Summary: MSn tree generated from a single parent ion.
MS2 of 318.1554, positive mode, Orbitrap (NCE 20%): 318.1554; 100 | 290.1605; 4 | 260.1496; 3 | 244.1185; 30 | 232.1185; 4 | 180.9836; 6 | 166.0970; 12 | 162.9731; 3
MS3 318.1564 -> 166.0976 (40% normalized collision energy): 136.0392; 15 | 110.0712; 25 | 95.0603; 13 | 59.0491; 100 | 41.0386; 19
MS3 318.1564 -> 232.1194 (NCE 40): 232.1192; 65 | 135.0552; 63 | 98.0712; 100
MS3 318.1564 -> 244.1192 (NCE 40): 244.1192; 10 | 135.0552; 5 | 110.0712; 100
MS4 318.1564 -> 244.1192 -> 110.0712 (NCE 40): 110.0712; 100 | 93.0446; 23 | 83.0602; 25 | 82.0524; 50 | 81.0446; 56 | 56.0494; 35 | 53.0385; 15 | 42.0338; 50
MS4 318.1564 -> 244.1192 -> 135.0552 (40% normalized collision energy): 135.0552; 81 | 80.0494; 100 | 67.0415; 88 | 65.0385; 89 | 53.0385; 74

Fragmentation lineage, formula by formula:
C15H20N5O3+ -(C7H8N2O2)-> C8H12N3O+
C15H20N5O3+ -(C4H6O2)-> C11H14N5O+
C15H20N5O3+ -(C3H6O2)-> C12H14N5O+ -(C7H6N2O)-> C5H8N3+
C15H20N5O3+ -(C3H6O2)-> C12H14N5O+ -(C5H7N3)-> C7H7N2O+
- Which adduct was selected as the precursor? [M+H]+
- Composition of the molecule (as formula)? C15H19N5O3
- What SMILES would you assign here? CCOCC(=O)Nc1cc(C)nn1-c1nc(=O)c2c([nH]1)CCC2
